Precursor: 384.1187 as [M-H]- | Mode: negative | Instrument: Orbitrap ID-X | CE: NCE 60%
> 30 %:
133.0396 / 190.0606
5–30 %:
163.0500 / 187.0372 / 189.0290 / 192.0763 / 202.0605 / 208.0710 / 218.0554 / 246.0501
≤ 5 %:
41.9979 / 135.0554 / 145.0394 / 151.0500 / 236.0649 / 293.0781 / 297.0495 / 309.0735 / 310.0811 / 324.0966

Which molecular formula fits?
C19H19N3O6
SMILES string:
COc1cccc(C2C3=C(COC3=O)Nc3c2c(=O)n(C)c(=O)n3C)c1OC
